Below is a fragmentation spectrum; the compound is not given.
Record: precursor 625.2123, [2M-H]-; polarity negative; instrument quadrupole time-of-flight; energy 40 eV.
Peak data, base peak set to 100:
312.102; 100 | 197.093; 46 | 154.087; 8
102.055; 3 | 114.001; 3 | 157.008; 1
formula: C13H19N3O4S
name: 2-{ethyl[3-(3-methoxy-1,2-thiazole-5-amido)cyclobutyl]amino}acetic acid
smiles: CCN(CC(=O)O)C1CC(NC(=O)c2cc(OC)ns2)C1
